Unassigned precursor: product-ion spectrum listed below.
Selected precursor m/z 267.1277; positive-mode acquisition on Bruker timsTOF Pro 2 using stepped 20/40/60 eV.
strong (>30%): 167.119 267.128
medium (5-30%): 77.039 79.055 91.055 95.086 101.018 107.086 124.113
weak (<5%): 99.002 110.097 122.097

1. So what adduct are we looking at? [M+H]+
2. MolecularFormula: C12H18N4OS
3. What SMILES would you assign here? Cc1nnc(C(=O)NCC23CCCC2NCC3)s1
